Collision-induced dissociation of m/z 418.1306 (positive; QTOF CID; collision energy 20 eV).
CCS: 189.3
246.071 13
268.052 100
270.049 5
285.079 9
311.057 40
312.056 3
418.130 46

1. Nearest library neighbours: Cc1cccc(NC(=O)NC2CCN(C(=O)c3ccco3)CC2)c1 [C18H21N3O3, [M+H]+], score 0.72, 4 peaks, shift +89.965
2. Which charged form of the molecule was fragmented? [M+Na]+
3. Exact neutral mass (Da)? 395.1416
4. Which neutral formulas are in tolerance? C20H21N5O2S (-0.5 ppm), C22H22ClN3O2 (+3.4 ppm), C13H25ClF3N3O5 (-5.3 ppm), C9H18F5N9O3 (-9.9 ppm), C13H29ClF2N3O2PS (+9.9 ppm); 130 CHNOPSFCl formulas within 10 ppm
5. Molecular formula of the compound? C20H21N5O2S
6. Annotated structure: n1(CC)c(SCC(=O)NC(=O)NCc2ccccc2)nnc1-c1ccccc1
7. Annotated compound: 1-benzyl-3-{2-[(4-ethyl-5-phenyl-4H-1,2,4-triazol-3-yl)sulfanyl]acetyl}urea
